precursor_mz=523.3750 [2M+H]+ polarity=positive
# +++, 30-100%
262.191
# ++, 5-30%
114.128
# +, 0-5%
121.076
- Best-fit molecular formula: C15H23N3O
- Peak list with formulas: 262.191 C15H24N3O+; 121.076 C7H9N2+; 114.128 C7H16N+
- Elucidated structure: CCC1(CC)CN(C(=O)C2CCc3cn[nH]c3C2)C1
- MS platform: Bruker timsTOF Pro 2
- Which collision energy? 40 eV
- Collision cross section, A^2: 243.5
